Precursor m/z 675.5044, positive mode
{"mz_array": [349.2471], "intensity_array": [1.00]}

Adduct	[2M+Na]+
Formula	C18H34N2O3
Instrument	Bruker timsTOF Pro 2
Collision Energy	stepped 20/40/60 eV
Ccs	267.1
